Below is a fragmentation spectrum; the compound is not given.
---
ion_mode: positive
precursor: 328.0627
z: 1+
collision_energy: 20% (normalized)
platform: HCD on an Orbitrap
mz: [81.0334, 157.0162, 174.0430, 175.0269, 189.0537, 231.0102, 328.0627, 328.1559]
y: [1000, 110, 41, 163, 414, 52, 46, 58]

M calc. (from [M+H]+): 328.0627 - 1.0073 = 327.0554 Da
Of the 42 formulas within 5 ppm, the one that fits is C12H14ClN5O2S (-0.8 ppm, RDBE 8).
Fragment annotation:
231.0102 C7H8ClN4OS+, loss of C5H7NO
189.0537 C6H10ClN4O+, loss of C6H5NOS
174.0430 C6H9ClN3O+, loss of C6H6N2OS
157.0162 C6H6ClN2O+, loss of C6H9N3OS
81.0334 C5H5O+, loss of C7H10ClN5OS
Conclusion: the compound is Cc1c(Cl)c(C(=O)NNC(=S)NCc2ccco2)nn1C, formula C12H14ClN5O2S.
